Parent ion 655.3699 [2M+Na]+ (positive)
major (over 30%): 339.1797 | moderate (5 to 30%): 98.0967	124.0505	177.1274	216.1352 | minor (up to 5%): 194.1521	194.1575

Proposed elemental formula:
C17H24N4O2
Unsaturation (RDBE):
8
Enter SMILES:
CCc1ccc(C2CC(C)CCN2C(=O)Nc2cnn(C)c2)o1
Which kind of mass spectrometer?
Bruker timsTOF Pro 2
Which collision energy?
60 eV
CCS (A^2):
261.1
